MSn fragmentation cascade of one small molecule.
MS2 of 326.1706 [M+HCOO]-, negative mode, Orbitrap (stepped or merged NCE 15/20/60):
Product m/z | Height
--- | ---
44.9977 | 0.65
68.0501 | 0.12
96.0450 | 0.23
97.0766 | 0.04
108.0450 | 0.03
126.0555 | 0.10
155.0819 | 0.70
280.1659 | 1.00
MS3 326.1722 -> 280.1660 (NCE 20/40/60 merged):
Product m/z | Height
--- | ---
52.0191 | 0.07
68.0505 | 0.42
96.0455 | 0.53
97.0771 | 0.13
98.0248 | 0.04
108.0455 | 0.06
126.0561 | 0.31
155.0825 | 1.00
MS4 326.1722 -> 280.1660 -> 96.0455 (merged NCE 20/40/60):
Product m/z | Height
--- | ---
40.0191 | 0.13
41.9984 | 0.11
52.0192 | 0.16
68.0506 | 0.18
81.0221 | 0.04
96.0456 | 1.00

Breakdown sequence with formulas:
C15H24N3O5- -(CH2O2)-> C14H22N3O3- -(C9H16N2O2)-> C5H6NO-
Give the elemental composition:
C14H23N3O3
Assigned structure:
O=C1COC2(CCN(C(=O)NC3CCCCC3)CC2)N1
